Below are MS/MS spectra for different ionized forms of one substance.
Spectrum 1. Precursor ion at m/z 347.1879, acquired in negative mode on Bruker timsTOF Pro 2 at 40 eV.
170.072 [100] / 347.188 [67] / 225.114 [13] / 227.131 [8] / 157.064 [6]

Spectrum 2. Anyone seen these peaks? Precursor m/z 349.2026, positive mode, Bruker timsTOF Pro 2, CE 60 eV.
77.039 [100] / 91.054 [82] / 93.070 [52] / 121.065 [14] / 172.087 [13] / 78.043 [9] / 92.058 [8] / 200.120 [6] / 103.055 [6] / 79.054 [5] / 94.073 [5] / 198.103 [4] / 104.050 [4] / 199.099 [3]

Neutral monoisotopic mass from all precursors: 348.1952 from 347.1879 as [M-H]-; 348.1953 from 349.2026 as [M+H]+.
What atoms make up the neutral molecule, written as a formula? C21H24N4O
Formula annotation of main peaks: from the [M-H]- precursor, 227.131 C13H15N4-; 225.114 C13H13N4-; 170.072 C10H8N3-; 157.064 C11H9O-
Report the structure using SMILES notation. OCc1ccc(CN2CCCC(c3n[nH]c(-c4ccccc4)n3)C2)cc1
